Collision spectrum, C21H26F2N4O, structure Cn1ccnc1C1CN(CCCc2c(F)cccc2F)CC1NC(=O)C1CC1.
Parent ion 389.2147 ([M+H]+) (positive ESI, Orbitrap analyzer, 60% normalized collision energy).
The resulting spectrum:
strong (>30%): 121.0757 [C7H9N2+]
medium (5-30%): 44.0494 [C2H6N+] 83.0601 [C4H7N2+] 109.0757 [C6H9N2+]
weak (<5%): 124.0867 [C6H10N3+] 127.0351 [C7H5F2+] 135.0914 [C8H11N2+] 138.1024 [C7H12N3+] 150.1024 [C8H12N3+] 222.1090 [C13H14F2N+]
